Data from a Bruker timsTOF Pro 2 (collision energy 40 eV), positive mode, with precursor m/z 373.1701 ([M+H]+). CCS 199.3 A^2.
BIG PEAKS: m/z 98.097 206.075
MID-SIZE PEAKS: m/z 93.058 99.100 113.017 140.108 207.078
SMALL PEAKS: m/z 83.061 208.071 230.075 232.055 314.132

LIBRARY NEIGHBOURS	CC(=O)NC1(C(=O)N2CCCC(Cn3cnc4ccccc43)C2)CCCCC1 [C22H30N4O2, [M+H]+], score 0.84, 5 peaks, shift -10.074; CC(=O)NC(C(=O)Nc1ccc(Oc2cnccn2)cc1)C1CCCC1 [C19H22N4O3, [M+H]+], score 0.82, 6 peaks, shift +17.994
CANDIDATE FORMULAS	C19H24N4O2S (+2.2 ppm), C18H29ClN2O2S (-2.7 ppm), C11H23ClF2N8O2 (+7.4 ppm); 83 CHNOPSFCl formulas within 10 ppm
FORMULA	C19H24N4O2S
PRECURSOR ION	C19H25N4O2S+
SMILES	CC(=O)NC1(C(=O)Nc2ccc(Sc3nccn3C)cc2)CCCCC1
